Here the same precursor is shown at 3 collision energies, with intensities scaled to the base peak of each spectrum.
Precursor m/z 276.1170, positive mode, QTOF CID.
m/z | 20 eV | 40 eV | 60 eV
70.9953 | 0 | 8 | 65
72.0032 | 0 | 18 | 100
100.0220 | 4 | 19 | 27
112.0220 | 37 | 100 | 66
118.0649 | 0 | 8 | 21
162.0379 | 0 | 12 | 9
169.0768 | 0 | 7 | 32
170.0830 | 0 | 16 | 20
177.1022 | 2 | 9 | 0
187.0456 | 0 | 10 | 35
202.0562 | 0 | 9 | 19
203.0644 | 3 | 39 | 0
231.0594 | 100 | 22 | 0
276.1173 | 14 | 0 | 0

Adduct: [M+H]+
Formula: C14H17N3OS
Smiles: CCNC(=O)c1cccc(NCc2nc(C)cs2)c1
